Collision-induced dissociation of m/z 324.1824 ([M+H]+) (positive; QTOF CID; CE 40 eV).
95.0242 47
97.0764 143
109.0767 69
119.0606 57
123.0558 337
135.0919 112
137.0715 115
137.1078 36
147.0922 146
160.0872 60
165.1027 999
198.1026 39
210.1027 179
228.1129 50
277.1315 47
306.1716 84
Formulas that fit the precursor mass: C18H21N5O (+1.6 ppm), C14H26FNO6 (+2.2 ppm), C12H23F2N5O3 (-5.5 ppm); 23 CHNOPSFCl formulas within 10 ppm
Molecular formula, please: C18H21N5O
Which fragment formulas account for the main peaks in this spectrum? 210.1027 C13H12N3+, 165.1027 C9H13N2O+, 147.0922 C9H11N2+, 123.0558 C6H7N2O+, 97.0764 C5H9N2+
Connectivity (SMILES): CCn1ccnc1C1OCCC1Nc1ncnc2c(C)cccc12
